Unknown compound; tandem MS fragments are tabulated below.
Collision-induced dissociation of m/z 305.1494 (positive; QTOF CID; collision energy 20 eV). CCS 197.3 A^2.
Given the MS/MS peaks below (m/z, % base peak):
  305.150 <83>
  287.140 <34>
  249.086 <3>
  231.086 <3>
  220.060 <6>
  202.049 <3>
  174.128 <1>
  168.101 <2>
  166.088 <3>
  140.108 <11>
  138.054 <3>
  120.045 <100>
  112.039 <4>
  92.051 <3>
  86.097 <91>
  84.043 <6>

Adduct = [M+H]+
Formula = C16H20N2O4
Name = 3-[1-(2-methylpropyl)-5-oxopyrrolidine-3-amido]benzoic acid
Smiles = CC(C)CN1CC(C(=O)Nc2cccc(C(=O)O)c2)CC1=O
